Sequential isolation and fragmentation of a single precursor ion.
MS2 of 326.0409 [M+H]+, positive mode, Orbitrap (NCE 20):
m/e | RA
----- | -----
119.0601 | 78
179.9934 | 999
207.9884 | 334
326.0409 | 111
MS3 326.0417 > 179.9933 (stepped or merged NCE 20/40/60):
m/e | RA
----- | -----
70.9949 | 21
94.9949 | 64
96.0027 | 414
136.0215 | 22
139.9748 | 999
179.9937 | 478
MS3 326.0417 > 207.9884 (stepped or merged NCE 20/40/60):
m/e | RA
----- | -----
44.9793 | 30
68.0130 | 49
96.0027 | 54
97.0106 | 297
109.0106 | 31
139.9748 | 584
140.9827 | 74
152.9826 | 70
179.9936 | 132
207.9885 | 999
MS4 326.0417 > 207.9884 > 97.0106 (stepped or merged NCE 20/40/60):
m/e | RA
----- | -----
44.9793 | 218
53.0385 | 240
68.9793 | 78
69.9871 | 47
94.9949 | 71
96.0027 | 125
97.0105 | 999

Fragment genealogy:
C16H12N3OS2+ -(C8H6N2O)-> C8H6NS2+
1. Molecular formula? C16H11N3OS2
2. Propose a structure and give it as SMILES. c1ccc(-c2noc(Cc3nc(-c4cccs4)cs3)n2)cc1
